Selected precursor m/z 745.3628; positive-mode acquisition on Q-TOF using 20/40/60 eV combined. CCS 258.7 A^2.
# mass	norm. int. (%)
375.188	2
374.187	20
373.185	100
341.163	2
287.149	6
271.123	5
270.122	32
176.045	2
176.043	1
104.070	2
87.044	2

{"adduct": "[2M+H]+", "neutral_mass": "372.1773", "formula": "C17H23F3N4O2", "smiles": "O(C)CCC(=O)NC1CCC2CN(c3nccc(C(F)(F)F)n3)CC2C1"}
